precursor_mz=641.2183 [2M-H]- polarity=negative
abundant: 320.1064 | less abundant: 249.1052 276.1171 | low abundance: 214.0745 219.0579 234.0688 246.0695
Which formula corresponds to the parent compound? C15H16FN3O4. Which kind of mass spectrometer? Bruker timsTOF Pro 2. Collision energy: stepped 20/40/60 eV. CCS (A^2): 244.6.
